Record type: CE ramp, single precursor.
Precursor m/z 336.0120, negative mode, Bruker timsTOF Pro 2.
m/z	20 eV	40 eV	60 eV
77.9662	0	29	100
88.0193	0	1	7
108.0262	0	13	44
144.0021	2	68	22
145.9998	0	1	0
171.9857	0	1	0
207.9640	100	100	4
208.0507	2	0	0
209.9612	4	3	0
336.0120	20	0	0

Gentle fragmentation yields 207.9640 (C6H4ClFNO2S-) as the main ion, while stronger fragmentation makes 77.9662 (NO2S-) the main ion.
Adduct	[M-H]-
Formula	C12H13ClFNO5S
Smiles	O=C(O)CC1(NS(=O)(=O)c2cc(F)ccc2Cl)CCOC1
